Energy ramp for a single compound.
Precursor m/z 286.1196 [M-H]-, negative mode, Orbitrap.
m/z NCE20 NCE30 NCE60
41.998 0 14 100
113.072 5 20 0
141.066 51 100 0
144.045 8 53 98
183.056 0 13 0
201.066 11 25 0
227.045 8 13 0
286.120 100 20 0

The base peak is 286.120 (C15H16N3O3-) when the collision energy is low and 41.998 (CNO-) when it is high.
{"fragments": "227.045 C12H7N2O3-, 201.066 C11H9N2O2-, 183.056 C11H7N2O-, 144.045 C9H6NO-, 141.066 C6H9N2O2-, 113.072 C5H9N2O-, 41.998 CNO-", "formula": "C15H17N3O3", "smiles": "CC(C)NC(=O)CNC(=O)c1ccnc(-c2ccco2)c1"}
